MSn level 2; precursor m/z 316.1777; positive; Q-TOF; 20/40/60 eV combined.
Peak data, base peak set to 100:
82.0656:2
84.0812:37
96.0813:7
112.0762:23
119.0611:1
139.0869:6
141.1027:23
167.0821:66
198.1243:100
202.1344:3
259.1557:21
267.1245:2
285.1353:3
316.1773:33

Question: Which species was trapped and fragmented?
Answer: [M+H]+
Question: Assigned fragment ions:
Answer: 198.1243 C9H16N3O2+, 167.0821 C8H11N2O2+, 141.1027 C7H13N2O+, 112.0762 C6H10NO+, 84.0812 C5H10N+
Question: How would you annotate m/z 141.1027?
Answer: C7H13N2O+
Question: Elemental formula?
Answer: C16H21N5O2
Question: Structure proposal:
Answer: CNC(=O)NCC(=O)N1CCCC1Cn1cnc2ccccc21
